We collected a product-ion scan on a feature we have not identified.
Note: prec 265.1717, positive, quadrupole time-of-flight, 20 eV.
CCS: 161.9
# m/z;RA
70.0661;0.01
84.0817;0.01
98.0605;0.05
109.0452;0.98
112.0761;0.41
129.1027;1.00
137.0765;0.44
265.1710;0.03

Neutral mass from [M+H]+: 265.1717 - 1.0073 = 264.1644 Da.
How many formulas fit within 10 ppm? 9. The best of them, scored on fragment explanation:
C17H25Cl -0.2 ppm, 0%
C12H22F2N2O2 -1.9 ppm, 50%
C15H21FN2O +2.4 ppm, 99%
C8H18F2N8 +8.2 ppm, 15%
C10H24N4O2S +9.2 ppm, 50%
Preferred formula C15H21FN2O -- +2.4 ppm, RDBE 6, strongest fragment support.
Main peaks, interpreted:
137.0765 C9H10F+, loss of C6H12N2O
129.1027 C6H13N2O+, loss of C9H9F
112.0761 C6H10NO+, loss of C9H12FN
109.0452 C7H6F+, loss of C8H16N2O; fluorobenzyl
98.0605 C5H8NO+, loss of C10H14FN
Structure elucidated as CCC(NC1CCC(=O)N(C)C1)c1ccccc1F; its formula is C15H21FN2O.
